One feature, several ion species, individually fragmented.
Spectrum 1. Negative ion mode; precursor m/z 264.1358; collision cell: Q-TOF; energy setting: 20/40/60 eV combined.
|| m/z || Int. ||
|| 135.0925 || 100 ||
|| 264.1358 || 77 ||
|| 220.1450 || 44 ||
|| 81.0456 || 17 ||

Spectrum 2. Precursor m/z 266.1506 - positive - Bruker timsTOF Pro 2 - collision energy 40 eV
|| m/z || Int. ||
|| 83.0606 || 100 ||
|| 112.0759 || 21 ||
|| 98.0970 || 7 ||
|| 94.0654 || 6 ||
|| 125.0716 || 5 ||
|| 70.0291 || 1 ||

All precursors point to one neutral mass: 265.1431 from 264.1358 as [M-H]-; 265.1433 from 266.1506 as [M+H]+.
formula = C13H19N3O3
fragments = from the [M+H]+ precursor, 125.0716 C6H9N2O+; 112.0759 C6H10NO+; 98.0970 C6H12N+; 94.0654 C6H8N+; 83.0606 C4H7N2+
smiles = CCCN1C(=O)CCC(C(=O)O)C1c1cncn1C
